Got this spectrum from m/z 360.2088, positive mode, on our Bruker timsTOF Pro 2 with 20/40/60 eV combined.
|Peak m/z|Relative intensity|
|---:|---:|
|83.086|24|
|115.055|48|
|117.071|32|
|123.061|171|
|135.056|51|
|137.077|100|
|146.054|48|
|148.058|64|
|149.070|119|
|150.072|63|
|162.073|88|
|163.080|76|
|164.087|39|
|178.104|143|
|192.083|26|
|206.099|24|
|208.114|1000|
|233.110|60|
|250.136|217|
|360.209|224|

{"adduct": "[M+H]+", "formula": "C20H26FN3O2", "groups": "tertiary amine; benzene ring; morpholine; aryl fluoride", "smiles": "C1C(c2ccc(F)c(C)c2)OCCN1Cc1noc(C2CCCCC2)n1"}
